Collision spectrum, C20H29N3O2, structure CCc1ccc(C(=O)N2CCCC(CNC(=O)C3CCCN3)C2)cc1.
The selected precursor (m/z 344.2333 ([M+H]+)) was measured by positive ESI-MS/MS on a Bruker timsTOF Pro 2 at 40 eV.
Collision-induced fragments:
strong (>30%): 133.0655
medium (5-30%): 105.0704 230.1549 247.1820
weak (<5%): 70.0657
